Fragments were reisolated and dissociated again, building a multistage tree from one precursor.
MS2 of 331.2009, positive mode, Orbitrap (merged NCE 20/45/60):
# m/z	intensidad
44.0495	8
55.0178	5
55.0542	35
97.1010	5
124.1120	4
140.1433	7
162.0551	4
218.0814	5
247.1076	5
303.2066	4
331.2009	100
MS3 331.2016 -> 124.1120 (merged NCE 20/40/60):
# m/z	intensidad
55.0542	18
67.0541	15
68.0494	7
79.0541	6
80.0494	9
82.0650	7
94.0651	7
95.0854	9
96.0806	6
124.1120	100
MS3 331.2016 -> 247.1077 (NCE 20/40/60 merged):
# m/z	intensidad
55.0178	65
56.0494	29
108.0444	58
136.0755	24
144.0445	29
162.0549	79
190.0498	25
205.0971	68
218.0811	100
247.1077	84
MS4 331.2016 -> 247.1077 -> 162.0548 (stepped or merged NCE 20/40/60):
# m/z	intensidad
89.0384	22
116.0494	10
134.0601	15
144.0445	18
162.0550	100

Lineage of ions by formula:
C19H27N2O3+ -(C11H13NO3)-> C8H14N+
C19H27N2O3+ -(C6H12)-> C13H15N2O3+ -(C4H7NO)-> C9H8NO2+
- Determine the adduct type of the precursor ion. [M+H]+
- Formula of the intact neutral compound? C19H26N2O3
- 2D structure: CCOc1ccc(N2C(=O)CC(N3CCCCC3CC)C2=O)cc1
